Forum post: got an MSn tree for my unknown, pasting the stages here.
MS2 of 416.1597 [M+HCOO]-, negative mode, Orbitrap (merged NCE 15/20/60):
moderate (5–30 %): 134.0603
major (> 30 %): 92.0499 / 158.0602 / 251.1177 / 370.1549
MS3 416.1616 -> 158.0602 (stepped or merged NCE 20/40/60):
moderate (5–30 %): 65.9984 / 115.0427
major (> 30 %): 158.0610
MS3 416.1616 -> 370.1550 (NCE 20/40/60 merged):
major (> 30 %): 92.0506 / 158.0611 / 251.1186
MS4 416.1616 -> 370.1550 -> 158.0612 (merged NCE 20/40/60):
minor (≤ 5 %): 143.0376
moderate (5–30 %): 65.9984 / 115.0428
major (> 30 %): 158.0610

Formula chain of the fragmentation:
C24H22N3O4- -(C14H14N2O3)-> C10H8NO-
C24H22N3O4- -(CH2O2)-> C23H20N3O2- -(C13H12N2O)-> C10H8NO-
Molecular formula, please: C23H21N3O2
Identify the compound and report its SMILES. c1ccc(N2C(=O)c3ccccc3NC2(C)CC(=O)Nc2ccccc2)cc1
Identified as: 2-(2-Methyl-4-oxo-3-phenyl-1,2,3,4-tetrahydro-2-quinazolinyl)-N-phenylacetamide
